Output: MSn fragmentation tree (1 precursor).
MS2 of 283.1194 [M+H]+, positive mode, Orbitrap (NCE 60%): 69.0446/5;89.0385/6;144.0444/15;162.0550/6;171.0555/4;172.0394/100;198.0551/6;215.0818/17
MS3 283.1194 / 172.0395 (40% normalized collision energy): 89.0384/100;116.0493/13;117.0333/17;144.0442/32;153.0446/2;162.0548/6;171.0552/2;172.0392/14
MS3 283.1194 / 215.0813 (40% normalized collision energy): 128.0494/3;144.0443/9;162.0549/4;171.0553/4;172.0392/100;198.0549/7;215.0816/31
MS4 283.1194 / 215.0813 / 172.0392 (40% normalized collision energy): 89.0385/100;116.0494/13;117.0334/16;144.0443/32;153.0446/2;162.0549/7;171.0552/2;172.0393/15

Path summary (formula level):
C15H15N4O2+, minus C5H9N3 gives C10H6NO2+
C15H15N4O2+, minus C3H4N2 gives C12H11N2O2+, minus C2H5N gives C10H6NO2+
1. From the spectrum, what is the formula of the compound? C15H14N4O2
2. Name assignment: EiM08-40244
3. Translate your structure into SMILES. O=C(NCCn1ccnc1)c1c[nH]c(=O)c2ccccc12
